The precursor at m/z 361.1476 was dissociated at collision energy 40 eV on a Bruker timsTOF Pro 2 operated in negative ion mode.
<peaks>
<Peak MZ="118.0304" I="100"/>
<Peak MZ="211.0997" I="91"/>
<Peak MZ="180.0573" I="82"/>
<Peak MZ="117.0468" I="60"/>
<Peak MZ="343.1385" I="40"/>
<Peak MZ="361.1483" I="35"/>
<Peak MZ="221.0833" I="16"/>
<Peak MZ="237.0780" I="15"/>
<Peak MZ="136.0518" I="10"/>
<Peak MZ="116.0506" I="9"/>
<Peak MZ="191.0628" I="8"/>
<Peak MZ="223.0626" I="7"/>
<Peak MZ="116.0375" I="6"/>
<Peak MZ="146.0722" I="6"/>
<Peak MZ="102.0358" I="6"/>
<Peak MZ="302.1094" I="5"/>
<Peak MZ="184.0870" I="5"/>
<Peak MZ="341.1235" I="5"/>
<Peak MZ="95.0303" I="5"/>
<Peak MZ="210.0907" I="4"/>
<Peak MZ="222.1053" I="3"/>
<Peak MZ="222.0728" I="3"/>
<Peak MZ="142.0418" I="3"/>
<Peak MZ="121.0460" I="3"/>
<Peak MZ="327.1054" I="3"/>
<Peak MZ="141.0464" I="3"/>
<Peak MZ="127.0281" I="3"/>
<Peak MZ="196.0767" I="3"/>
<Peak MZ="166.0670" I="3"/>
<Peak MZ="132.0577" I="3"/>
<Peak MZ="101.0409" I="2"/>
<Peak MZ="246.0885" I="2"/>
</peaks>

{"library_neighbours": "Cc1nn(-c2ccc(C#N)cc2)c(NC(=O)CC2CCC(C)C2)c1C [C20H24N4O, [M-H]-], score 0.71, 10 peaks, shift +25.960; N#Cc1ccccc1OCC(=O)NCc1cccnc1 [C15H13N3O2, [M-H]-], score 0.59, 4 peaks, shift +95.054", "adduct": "[M-H]-", "formula": "C21H19FN4O", "smiles": "Cc1nn(-c2ccc(C#N)cc2)c(NC(=O)CCc2cccc(F)c2)c1C"}
